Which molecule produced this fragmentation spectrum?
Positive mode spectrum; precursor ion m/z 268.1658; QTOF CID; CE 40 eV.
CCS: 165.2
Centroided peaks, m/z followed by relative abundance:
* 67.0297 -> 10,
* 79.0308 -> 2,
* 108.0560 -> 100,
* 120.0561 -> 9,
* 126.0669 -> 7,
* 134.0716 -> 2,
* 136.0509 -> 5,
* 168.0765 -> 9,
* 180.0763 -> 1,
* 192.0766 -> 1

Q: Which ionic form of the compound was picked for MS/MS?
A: [M+H]+
Q: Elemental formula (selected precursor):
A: C13H22N3O3+
Q: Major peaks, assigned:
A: 168.0765 C7H10N3O2+, 136.0509 C6H6N3O+, 126.0669 C5H8N3O+, 120.0561 C6H6N3+, 108.0560 C5H6N3+
Q: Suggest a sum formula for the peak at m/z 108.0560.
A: C5H6N3+
Q: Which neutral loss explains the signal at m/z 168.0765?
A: C6H12O
Q: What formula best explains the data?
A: C13H21N3O3
Q: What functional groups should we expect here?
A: ester, alcohol, methoxy, aniline nitrogen, pyrimidine
Q: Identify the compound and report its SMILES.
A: c1(C)cc(C(=O)OC)nc(NC(CO)C(C)(C)C)n1
